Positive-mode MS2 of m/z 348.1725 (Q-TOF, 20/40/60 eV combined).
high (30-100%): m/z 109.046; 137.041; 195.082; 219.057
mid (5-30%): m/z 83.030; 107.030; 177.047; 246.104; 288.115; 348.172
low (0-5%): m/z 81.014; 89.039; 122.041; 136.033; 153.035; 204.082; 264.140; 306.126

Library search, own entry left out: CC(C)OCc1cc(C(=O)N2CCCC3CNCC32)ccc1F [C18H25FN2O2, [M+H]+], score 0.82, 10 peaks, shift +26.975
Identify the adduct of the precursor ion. [M+H]+
Anyone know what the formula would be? C18H22FN3O3
Structurally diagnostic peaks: 109.046 = fluorobenzyl
Groups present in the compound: amide, benzene ring, pyrrolidine, aryl fluoride
Identify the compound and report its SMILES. Cc1nc(C2CCCN2C(=O)c2ccc(F)c(COC(C)C)c2)no1
